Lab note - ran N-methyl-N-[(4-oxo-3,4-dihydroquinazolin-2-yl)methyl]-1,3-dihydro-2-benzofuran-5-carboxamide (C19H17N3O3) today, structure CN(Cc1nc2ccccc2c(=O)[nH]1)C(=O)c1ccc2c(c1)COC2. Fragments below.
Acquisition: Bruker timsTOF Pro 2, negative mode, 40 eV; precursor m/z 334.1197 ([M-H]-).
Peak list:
- 172.0521 (100)
- 159.0564 (87)
- 145.0407 (57)
- 334.1214 (52)
- 186.0679 (26)
- 318.0889 (22)
- 319.0959 (12)
- 158.0482 (11)
- 332.1052 (11)
- 188.0830 (10)
- 199.0381 (8)
- 144.0329 (6)
- 119.0496 (4)
- 275.0826 (3)
- 214.0613 (3)
- 170.0368 (2)
